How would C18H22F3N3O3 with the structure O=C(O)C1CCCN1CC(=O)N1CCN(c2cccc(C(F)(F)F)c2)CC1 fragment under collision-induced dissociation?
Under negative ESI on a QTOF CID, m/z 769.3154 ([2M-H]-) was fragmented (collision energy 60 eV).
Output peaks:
110.061 92 C6H8NO-
110.066 28
126.056 999 C6H8NO2-
154.051 457 C7H8NO3-
229.098 38
384.154 563 C18H21F3N3O3-
